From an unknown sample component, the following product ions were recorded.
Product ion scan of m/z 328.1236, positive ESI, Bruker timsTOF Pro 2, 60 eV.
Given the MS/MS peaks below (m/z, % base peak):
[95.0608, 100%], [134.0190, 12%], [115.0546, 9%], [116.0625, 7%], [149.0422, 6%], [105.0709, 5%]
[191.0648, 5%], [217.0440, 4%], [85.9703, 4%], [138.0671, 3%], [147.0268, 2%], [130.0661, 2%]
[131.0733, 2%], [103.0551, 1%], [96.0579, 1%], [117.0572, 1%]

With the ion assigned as [M+H]+, the free molecule has mass 328.1236 - 1.0073 = 327.1163.
Formula: C16H17N5OS, +2.9 ppm, RDBE 11 (one of 50 candidates at 10 ppm).
With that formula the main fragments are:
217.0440 C11H9N2OS+, loss of C5H9N3
191.0648 C10H11N2S+, loss of C6H7N3O
95.0608 C5H7N2+, loss of C11H11N3OS
Q: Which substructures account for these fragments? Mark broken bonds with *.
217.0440 *C(=O)Nc1ncc(-c2ccccc2C)s1
191.0648 *Nc1ncc(-c2ccccc2C)s1
95.0608 *Cc1nccn1C
Spectrum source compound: Cc1ccccc1-c1cnc(NC(=O)NCc2nccn2C)s1, C16H17N5OS.
